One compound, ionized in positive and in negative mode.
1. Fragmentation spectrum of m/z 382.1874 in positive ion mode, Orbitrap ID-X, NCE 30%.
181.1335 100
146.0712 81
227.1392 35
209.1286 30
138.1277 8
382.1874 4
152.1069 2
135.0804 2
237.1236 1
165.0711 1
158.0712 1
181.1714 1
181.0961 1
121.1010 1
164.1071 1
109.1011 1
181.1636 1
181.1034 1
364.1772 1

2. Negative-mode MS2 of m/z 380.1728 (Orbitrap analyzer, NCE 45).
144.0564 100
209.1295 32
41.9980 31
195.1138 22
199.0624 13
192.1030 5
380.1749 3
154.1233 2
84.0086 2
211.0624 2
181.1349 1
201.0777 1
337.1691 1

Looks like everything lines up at 381.1801 from 382.1874 as [M+H]+; 381.1801 from 380.1728 as [M-H]- neutral.
{"formula": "C20H23N5O3", "fragments": "from the [M+H]+ precursor, 209.1286 C11H17N2O2+; 181.1335 C10H17N2O+; 146.0712 C8H8N3+; 138.1277 C9H16N+", "smiles": "CC1CC(C)CC2(C1)NC(=O)N(CC(=O)Nc1ccc3nccnc3c1)C2=O"}
